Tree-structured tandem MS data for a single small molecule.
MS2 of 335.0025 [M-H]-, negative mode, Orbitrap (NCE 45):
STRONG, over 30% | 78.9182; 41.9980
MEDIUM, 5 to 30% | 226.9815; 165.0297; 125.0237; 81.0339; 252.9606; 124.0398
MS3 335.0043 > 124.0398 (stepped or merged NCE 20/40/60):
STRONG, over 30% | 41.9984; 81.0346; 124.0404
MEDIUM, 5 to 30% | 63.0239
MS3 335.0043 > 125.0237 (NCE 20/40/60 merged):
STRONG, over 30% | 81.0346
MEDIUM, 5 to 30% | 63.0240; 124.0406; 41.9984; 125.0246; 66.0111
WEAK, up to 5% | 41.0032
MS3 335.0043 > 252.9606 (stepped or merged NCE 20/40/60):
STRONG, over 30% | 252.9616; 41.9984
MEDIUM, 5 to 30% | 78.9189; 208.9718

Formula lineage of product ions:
C14H12BrN2O3- -(C8H6BrNO)-> C6H6NO2-
C14H12BrN2O3- -(C5H6O)-> C9H6BrN2O2-
Q: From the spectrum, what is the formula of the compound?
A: C14H13BrN2O3
Q: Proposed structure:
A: O=C(NNC(=O)c1ccc(C)c(Br)c1)c1ccoc1C
Q: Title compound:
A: N'-(3-bromo-4-methylbenzoyl)-2-methyl-3-furohydrazide
